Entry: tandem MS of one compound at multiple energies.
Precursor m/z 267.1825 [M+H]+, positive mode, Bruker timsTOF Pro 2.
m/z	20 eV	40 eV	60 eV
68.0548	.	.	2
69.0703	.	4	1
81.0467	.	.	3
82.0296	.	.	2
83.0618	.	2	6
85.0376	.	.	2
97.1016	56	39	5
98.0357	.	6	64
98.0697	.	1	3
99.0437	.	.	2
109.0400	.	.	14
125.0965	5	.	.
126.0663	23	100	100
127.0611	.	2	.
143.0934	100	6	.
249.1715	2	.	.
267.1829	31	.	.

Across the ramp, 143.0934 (C5H11N4O+) is the base peak at the low end and 126.0663 (C5H8N3O+) at the high end.
Formula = C13H22N4O2
Smiles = O=C(NCCCc1nc(=O)[nH][nH]1)C1CCCCCC1
